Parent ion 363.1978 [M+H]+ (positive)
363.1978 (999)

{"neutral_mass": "362.1907", "formula": "C22H23FN4", "class": "Organoheterocyclic compounds / Tetrahydroisoquinolines", "groups": "aniline nitrogen, benzene ring, pyrimidine, aryl fluoride", "smiles": "Cc1nc(Nc2ccc(F)cc2)nc(N2CCc3ccccc3C2C)c1C", "name": "Revaprazan", "instrument": "Orbitrap ID-X", "collision_energy": "NCE 20%"}
